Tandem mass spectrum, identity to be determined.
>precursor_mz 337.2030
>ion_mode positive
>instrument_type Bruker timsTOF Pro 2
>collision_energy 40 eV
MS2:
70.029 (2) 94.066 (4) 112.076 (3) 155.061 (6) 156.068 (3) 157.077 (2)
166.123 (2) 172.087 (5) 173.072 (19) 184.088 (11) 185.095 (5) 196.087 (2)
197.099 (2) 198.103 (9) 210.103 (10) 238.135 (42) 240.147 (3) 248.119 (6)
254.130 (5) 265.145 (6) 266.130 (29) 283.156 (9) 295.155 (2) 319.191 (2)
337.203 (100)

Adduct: [M+H]+
What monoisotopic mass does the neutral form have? 336.1950
Formula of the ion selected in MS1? C20H25N4O+
Annotated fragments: 283.156 C16H19N4O+, 266.130 C16H16N3O+, 265.145 C16H17N4+, 238.135 C15H16N3+, 210.103 C13H12N3+, 198.103 C12H12N3+, 184.088 C11H10N3+, 173.072 C10H9N2O+
What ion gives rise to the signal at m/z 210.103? C13H12N3+
Identify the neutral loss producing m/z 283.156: C4H6
Which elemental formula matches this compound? C20H24N4O
RDB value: 11
Identify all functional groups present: amide; aniline nitrogen; benzene ring; piperidine; pyrimidine
What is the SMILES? O=C(NCC1CC1)C1CCCN(c2ccnc(-c3ccccc3)n2)C1
Q: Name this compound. N-(cyclopropylmethyl)-1-(2-phenylpyrimidin-4-yl)piperidine-3-carboxamide
